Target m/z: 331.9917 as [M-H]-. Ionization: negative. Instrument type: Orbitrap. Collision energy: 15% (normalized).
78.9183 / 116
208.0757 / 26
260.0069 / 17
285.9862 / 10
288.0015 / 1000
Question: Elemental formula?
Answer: C15H12BrNO3
Question: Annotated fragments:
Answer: 288.0015 C14H11BrNO-, 78.9183 Br-
Question: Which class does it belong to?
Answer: Benzophenones
Question: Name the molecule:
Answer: Bromfenac
Question: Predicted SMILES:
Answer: Nc1c(CC(=O)O)cccc1C(=O)c1ccc(Br)cc1
